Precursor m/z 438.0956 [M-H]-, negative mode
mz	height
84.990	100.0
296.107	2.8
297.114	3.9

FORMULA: C24H16F3NO4
FRAGMENTS: 84.990 CF3O-
SMILES: O=C(O)C(=O)c1cn(Cc2ccccc2)c2ccc(-c3ccc(OC(F)(F)F)cc3)cc12
NAME: Tiplaxtinin
INSTRUMENT: Orbitrap ID-X
COLLISION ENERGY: NCE 60
